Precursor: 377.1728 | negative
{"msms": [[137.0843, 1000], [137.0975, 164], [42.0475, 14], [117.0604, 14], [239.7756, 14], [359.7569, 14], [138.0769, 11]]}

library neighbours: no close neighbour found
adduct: [M-H]-
neutral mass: 378.1804
candidate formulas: C20H22N6O2 (-0.9 ppm), C13H27F4N4O2P (-1.8 ppm), C17H23FN6O3 (-3.9 ppm); 80 CHNOPSFCl formulas within 10 ppm
formula: C20H22N6O2
precursor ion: C20H21N6O2-
fragments: 137.0843 C6H9N4-
smiles: Cc1cccc(Oc2ccc(NC(=O)N3CCC(c4nnc[nH]4)C3)cn2)c1C
instrument: Bruker timsTOF Pro 2
collision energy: 40 eV
ccs: 212.9
